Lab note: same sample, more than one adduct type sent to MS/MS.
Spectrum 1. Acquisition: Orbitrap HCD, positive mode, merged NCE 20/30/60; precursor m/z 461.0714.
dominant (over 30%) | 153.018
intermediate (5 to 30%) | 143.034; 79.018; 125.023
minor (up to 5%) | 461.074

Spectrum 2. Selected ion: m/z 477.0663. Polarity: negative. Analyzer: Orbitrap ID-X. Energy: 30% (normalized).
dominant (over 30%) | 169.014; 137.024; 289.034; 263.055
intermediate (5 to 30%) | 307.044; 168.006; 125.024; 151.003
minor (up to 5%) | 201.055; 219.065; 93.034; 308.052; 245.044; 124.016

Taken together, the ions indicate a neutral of 478.0747 from 461.0714 as [M+H-H2O]+, 478.0736 from 477.0663 as [M-H]-.
formula	C21H18O13
fragments	from the [M+H-H2O]+ precursor, 153.018 C7H5O4+, 143.034 C6H7O4+, 125.023 C6H5O3+, 79.018 C5H3O+
class	Benzenoids > Benzene and substituted derivatives > Benzoic acids and derivatives
smiles	O=C(O)C1=CC(OC(=O)c2cc(O)c(O)c(O)c2)C(O)C(OC(=O)c2cc(O)c(O)c(O)c2)C1
name	3,5-Di-O-galloylshikimic acid
reported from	Castanopsis sieboldii, Castanopsis cuspidata
